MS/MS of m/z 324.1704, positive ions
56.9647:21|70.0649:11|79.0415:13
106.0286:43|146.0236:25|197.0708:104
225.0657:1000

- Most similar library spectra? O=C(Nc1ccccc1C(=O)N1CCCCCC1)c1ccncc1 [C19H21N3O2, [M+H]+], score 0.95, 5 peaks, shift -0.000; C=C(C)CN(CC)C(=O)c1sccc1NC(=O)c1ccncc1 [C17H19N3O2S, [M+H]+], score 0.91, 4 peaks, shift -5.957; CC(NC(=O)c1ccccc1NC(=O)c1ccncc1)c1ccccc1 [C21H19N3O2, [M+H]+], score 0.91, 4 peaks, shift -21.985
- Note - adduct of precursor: [M+H]+
- Possible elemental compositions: C19H21N3O2 (-0.8 ppm), C14H21F4N3O (+3.2 ppm), C12H18FN9O (+4.0 ppm); 14 CHNOPSFCl formulas within 5 ppm
- What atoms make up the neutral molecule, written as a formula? C19H21N3O2
- Enter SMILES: O=C(Nc1ccccc1C(=O)NC1CCCCC1)c1ccncc1
- Which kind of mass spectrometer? Orbitrap ID-X
- Which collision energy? 60% (normalized)
